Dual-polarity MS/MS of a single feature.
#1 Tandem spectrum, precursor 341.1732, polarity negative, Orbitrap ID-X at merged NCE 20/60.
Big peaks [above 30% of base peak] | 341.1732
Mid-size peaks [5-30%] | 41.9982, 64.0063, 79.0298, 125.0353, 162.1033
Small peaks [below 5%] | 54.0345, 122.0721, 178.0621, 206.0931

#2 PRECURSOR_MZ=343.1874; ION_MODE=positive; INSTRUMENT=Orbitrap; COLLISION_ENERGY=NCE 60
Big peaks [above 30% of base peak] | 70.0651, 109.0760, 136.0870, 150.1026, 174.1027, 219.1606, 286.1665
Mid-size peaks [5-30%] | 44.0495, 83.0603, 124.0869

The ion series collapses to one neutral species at 342.1805 from 341.1732 as [M-H]-; 342.1801 from 343.1874 as [M+H]+.
Question: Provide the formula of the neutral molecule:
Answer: C17H22N6O2
Question: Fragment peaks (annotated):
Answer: from the [M+H]+ precursor, 219.1606 C12H19N4+; 174.1027 C10H12N3+; 136.0870 C7H10N3+; 109.0760 C6H9N2+; 70.0651 C4H8N+
Question: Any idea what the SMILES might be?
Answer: Cc1ncnc(N2CC3CN(c4cc(=O)n(C)c(=O)[nH]4)CC3C2)c1C
